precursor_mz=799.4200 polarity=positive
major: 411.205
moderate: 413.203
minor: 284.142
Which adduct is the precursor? [2M+Na]+
Candidate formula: C17H32N4O4S
Instrument: Bruker timsTOF Pro 2
Collision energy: stepped 20/40/60 eV
CCS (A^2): 274.2
